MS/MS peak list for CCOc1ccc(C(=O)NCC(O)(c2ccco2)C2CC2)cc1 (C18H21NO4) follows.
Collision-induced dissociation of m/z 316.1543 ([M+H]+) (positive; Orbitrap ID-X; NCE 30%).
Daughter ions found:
m/z=121.028 | rel_int=76 | ann=C7H5O2+
m/z=149.012 | rel_int=25
m/z=149.059 | rel_int=999 | ann=C9H9O2+
m/z=163.038 | rel_int=69 | ann=C9H7O3+
m/z=205.121 | rel_int=30
